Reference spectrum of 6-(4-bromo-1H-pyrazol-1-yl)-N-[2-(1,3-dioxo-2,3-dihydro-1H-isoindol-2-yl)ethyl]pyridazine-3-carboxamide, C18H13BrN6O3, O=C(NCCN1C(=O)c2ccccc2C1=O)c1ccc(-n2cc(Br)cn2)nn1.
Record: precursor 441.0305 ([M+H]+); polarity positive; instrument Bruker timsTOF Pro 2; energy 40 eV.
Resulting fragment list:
(147.045,21); (171.952,12); (174.056,100); (249.973,11); (250.957,36); (293.999,42)
Ion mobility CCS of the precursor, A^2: 198.6
